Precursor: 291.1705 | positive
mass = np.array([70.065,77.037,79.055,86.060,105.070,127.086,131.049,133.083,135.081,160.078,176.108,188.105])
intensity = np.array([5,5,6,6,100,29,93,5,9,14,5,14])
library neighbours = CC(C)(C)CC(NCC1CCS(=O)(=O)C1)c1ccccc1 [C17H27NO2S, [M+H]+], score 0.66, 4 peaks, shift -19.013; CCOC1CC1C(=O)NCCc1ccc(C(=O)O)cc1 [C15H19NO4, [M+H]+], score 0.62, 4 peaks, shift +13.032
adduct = [M+H]+
formula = C16H22N2O3
fragments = 131.049 C9H7O+; 127.086 C6H11N2O+; 105.070 C8H9+
smiles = COCc1cccc(CC(=O)N2CCCNC(=O)C2C)c1
instrument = Bruker timsTOF Pro 2
collision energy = 40 eV
ccs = 159.8
